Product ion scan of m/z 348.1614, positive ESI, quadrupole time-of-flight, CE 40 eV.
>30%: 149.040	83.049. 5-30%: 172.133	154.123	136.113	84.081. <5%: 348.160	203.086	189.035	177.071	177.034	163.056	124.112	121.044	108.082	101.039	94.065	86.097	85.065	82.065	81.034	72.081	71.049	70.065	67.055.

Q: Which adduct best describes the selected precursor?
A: [M+H]+
Q: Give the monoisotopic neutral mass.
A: 347.1533
Q: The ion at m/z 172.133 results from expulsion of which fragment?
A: C10H5FO2
Q: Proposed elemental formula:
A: C19H22FNO4
Q: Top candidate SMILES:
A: Fc1ccc2c(CC(=O)N3CC(C)(C)OC4(CCOC4)C3)coc2c1
